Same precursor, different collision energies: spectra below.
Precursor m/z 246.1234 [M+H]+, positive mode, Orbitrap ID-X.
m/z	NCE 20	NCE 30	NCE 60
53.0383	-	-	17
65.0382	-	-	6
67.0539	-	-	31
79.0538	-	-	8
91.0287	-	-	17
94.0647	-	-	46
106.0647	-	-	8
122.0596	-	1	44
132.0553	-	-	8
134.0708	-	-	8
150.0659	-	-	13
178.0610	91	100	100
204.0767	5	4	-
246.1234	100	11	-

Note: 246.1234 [C13H16N3O2+] is the top peak at low CE, replaced by 178.0610 [C8H8N3O2+] once the energy is high.
Fragmentation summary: 178.0610 C8H8N3O2+, 150.0659 C7H8N3O+, 67.0539 C5H7+, 53.0383 C4H5+. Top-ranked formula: C13H15N3O2. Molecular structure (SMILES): O=C(O)c1cc(C)nc2c1cnn2C1CCCC1.
